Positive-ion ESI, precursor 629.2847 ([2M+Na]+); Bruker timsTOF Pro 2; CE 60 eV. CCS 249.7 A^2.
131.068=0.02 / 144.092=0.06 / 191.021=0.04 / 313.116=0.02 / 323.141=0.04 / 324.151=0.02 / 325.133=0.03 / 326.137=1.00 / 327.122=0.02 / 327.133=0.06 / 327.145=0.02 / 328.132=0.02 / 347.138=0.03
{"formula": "C17H21NO4", "fragments": "326.137 C17H21NNaO4+", "smiles": "COc1ccc(N2C(=O)CC3(CCCCC3)C2=O)c(OC)c1"}
